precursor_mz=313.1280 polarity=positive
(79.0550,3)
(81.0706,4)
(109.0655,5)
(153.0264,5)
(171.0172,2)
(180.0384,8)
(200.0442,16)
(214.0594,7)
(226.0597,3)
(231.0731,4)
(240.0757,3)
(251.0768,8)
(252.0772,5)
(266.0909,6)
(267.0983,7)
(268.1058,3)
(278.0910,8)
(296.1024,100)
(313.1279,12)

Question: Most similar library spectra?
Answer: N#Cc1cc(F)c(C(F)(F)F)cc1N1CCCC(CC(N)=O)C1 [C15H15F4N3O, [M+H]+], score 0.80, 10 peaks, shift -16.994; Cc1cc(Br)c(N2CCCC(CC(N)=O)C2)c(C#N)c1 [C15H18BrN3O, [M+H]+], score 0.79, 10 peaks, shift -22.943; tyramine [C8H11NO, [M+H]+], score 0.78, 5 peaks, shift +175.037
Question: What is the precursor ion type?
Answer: [M+H]+
Question: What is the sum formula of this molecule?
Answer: C14H15F3N4O
Question: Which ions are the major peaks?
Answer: 296.1024 C14H13F3N3O+, 278.0910 C14H11F3N3+, 267.0983 C13H12F3N3+, 214.0594 C9H7F3N3+, 200.0442 C8H5F3N3+
Question: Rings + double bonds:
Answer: 8
Question: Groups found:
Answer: amide, nitrile, pyridine, piperidine, trifluoromethyl
Question: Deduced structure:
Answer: FC(F)(F)c1ccc(C#N)c(N2CCCC(CC(N)=O)C2)n1
Question: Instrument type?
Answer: Bruker timsTOF Pro 2
Question: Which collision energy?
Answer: 20/40/60 eV combined
Question: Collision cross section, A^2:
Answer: 163.7
